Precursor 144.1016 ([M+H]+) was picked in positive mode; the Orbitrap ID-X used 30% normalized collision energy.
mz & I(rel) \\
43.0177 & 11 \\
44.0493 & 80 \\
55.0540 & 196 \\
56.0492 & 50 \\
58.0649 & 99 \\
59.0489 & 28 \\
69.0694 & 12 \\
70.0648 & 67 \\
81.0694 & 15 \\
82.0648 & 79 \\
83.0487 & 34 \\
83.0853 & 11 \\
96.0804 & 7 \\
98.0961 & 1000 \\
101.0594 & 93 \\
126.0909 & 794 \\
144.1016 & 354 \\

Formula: C7H13NO2
Fragments: 126.0909 C7H12NO+, 98.0961 C6H12N+, 55.0540 C4H7+
Smiles: CC1NCCCC1C(=O)O
